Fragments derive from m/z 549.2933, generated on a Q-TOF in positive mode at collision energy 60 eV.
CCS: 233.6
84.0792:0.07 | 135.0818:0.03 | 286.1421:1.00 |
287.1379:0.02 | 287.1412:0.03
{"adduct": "[2M+Na]+", "formula": "C15H21NO3", "precursor_ion": "C30H42N2NaO6+", "rdbe": "6", "smiles": "CCOc1ccc(CC(=O)NCC2(O)CCC2)cc1"}
